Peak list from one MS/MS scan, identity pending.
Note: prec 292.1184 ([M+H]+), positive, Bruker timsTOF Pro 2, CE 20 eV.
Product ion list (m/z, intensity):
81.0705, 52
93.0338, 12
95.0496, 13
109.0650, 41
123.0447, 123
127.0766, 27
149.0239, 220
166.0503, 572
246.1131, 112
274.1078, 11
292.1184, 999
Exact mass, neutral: 291.1107. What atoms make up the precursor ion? C15H18NO5+. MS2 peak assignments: 246.1131 C14H16NO3+, 166.0503 C8H8NO3+, 149.0239 C8H5O3+, 123.0447 C7H7O2+, 81.0705 C6H9+. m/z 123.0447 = C7H7O2+. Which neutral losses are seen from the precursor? CH2O2 (formic acid (or H2O + CO)) to 246.1131. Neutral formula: C15H17NO5. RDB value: 8. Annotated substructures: carboxylic acid; amide; benzene ring. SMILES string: O=C(NC1CCC(C(=O)O)CC1)c1ccc2c(c1)OCO2. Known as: 4-(1,3-dioxaindane-5-amido)cyclohexane-1-carboxylic acid.
